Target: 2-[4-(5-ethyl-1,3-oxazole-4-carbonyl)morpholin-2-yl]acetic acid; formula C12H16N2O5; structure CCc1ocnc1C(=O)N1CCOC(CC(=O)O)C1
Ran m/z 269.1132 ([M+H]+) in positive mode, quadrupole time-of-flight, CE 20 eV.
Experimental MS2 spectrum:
strong (>30%): 110.0605 [C6H8NO+] 124.0398 [C6H6NO2+] 209.0924 [C10H13N2O3+]
medium (5-30%): 82.0658 [C5H8N+] 128.0711 [C6H10NO2+] 167.0822 [C8H11N2O2+] 251.1036 [C12H15N2O4+] 269.1137 [C12H17N2O5+]
